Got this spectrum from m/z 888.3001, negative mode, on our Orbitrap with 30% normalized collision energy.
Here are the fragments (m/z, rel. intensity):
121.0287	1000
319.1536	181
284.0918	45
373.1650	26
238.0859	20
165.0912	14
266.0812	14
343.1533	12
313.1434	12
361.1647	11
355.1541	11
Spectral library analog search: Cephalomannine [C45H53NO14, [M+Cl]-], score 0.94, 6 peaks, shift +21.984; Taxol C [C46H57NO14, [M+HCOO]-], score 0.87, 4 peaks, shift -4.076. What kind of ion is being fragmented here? [M+Cl]-. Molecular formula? C47H51NO14. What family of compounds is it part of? Diterpenoids. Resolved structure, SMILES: CC(=O)OC1C(=O)C2(C)C(O)CC3OCC3(OC(C)=O)C2C(OC(=O)c2ccccc2)C2(O)CC(OC(=O)C(O)C(NC(=O)c3ccccc3)c3ccccc3)C(C)=C1C2(C)C. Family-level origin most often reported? Taxaceae.
